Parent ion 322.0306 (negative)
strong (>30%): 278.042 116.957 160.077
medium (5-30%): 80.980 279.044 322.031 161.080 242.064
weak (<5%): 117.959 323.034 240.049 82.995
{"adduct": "[M-H]-", "neutral_mass": "323.0383", "formula": "C15H14ClNO3S", "groups": "carboxylic acid, amide, benzene ring, thiophene, aryl chloride", "name": "2-[4-(5-chlorothiophene-2-amido)phenyl]-2-methylpropanoic acid", "smiles": "CC(C)(C(=O)O)c1ccc(NC(=O)c2ccc(Cl)s2)cc1", "instrument": "Bruker timsTOF Pro 2", "collision_energy": "stepped 20/40/60 eV", "ccs": "177.0"}
